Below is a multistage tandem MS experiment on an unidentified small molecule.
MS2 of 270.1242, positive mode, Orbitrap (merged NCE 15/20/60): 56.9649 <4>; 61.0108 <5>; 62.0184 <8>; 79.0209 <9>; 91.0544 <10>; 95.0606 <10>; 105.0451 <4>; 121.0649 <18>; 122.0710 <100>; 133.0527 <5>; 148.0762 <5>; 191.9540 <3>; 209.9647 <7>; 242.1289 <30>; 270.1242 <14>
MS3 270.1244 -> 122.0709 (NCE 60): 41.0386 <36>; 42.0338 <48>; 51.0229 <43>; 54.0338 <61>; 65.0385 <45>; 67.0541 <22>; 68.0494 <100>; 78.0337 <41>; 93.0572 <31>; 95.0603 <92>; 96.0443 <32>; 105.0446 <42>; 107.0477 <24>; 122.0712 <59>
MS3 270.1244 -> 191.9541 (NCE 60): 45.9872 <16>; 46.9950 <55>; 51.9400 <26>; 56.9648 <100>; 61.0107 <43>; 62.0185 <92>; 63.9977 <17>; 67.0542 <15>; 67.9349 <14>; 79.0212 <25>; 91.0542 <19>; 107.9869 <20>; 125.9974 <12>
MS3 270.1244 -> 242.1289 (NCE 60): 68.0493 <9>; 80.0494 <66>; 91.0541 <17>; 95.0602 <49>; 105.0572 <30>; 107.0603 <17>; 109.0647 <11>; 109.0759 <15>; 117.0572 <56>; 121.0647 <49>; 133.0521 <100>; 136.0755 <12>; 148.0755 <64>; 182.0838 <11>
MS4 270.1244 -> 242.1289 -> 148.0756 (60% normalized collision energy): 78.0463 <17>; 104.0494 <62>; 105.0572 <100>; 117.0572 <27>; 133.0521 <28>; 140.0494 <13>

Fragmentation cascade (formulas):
C15H16N3O2+ -(C9H8O2)-> C6H8N3+
C15H16N3O2+ -(CO)-> C14H16N3O+ -(C5H6N2)-> C9H10NO+
Note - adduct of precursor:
[M+H-H2O]+
Which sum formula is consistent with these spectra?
C15H17N3O3
Propose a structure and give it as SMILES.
COc1cccc(C(O)C(=O)N2CCc3cn[nH]c3C2)c1
